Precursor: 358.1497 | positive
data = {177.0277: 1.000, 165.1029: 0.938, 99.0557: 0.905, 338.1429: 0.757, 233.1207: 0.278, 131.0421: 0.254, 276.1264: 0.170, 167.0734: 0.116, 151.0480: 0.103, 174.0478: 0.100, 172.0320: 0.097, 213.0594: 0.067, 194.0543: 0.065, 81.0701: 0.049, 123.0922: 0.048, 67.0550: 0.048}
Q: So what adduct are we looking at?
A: [M+H]+
Q: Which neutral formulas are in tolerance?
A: C10H24N5O7P (+3.0 ppm), C15H18F3N5O2 (+3.3 ppm), C14H29Cl2N3OS (+4.4 ppm), C11H21F2N5O6 (-10.0 ppm); 63 CHNOPSFCl formulas within 10 ppm
Q: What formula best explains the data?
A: C15H18F3N5O2
Q: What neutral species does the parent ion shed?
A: FH (hydrogen fluoride) to 338.1429
Q: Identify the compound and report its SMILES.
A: Cc1nnc(CC2CCC(NC(=O)c3cc(C(F)(F)F)nn3C)C2)o1
Q: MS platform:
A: Bruker timsTOF Pro 2
Q: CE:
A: 40 eV
Q: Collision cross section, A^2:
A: 183.3
